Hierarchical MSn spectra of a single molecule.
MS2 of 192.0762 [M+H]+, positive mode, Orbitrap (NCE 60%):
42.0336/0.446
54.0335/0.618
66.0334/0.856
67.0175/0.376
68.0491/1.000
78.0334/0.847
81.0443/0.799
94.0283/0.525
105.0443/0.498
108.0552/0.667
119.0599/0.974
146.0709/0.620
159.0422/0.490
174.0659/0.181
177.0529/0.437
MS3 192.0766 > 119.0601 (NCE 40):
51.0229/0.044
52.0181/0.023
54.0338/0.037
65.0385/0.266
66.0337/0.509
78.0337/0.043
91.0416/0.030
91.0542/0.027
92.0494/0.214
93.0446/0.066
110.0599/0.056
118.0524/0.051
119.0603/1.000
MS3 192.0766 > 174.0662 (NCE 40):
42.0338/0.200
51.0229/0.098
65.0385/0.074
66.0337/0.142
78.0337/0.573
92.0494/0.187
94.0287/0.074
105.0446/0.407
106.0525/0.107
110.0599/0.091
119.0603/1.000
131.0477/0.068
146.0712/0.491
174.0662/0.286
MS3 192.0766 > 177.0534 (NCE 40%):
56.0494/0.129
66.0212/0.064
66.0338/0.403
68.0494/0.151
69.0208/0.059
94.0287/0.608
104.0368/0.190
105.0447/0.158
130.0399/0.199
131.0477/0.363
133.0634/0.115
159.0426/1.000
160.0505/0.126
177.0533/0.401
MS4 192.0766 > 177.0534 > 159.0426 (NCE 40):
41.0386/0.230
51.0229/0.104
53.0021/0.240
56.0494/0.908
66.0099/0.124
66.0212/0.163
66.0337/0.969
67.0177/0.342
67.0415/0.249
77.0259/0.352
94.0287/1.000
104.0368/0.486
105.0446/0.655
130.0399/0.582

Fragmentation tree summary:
C9H10N3O2+ -(H2O)-> C9H8N3O+
C9H10N3O2+ -(CH3)-> C8H7N3O2+ -(H2O)-> C8H5N3O+
Question: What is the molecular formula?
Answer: C9H9N3O2
Question: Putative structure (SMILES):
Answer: n12nc(C)cc1ncc(C(=O)O)c2C
Question: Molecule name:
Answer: 2,7-dimethylpyrazolo[1,5-a]pyrimidine-6-carboxylic acid
